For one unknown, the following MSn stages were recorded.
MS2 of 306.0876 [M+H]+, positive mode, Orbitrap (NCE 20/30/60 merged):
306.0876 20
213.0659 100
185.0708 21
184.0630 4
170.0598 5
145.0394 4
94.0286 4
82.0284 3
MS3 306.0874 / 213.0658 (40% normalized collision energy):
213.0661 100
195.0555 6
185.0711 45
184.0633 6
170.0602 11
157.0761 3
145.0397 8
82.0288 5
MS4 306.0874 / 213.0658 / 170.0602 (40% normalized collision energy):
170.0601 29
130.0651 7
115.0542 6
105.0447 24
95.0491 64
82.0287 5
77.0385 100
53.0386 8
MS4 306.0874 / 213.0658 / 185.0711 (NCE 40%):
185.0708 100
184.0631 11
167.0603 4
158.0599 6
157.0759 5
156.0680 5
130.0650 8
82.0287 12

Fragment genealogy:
C17H12N3O3+, minus C5H3NO gives C12H9N2O2+, minus CHNO gives C11H8NO+
C17H12N3O3+, minus C5H3NO gives C12H9N2O2+, minus CO gives C11H9N2O+
FORMULA	C17H11N3O3
SMILES	O=c1c2ccccc2nc(-c2ccco2)n1N=Cc1ccco1
NAME	2-(2-furyl)-3-[(2-furylmethylene)amino]-4(3H)-quinazolinone
